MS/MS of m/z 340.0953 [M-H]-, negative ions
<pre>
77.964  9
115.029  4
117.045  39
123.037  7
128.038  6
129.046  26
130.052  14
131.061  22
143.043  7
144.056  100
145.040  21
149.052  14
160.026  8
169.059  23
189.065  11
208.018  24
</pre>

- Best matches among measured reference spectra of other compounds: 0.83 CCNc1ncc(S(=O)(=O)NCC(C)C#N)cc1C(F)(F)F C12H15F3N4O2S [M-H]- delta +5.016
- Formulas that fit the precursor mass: C16H20ClNO5 (-1.2 ppm), C12H18F3N3O3S (+1.4 ppm), C8H17F2N9S2 (+2.7 ppm), C8H17F5N5O2P (-4.2 ppm), C10H12FN9O4 (+8.6 ppm); 76 CHNOPSFCl formulas within 10 ppm
- Determine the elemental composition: C12H18F3N3O3S
- Exercise: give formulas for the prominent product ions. 189.065 C8H8F3N2-; 149.052 C8H6FN2-; 117.045 C7H5N2-
- Contained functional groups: alcohol, sulfonamide, pyridine, trifluoromethyl
- SMILES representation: CCNc1ncc(S(=O)(=O)NC(CC)CO)cc1C(F)(F)F
- Can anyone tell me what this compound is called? 6-(ethylamino)-N-[(2R)-1-hydroxybutan-2-yl]-5-(trifluoromethyl)pyridine-3-sulfonamide
- Which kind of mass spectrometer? Bruker timsTOF Pro 2
- Energy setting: 60 eV
- Collision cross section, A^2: 173.2
